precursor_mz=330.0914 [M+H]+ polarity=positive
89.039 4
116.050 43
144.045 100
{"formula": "C16H15N3O3S", "precursor_ion": "C16H16N3O3S+", "fragments": "144.045 C9H6NO+, 116.050 C8H6N+", "rdbe": "11", "smiles": "CCOC(=O)c1csc(CNC(=O)c2cc3ccccn3c2)n1", "name": "ethyl 2-{[(indolizin-2-yl)formamido]methyl}-1,3-thiazole-4-carboxylate", "instrument": "Bruker timsTOF Pro 2", "collision_energy": "40 eV", "ccs": "179.0"}
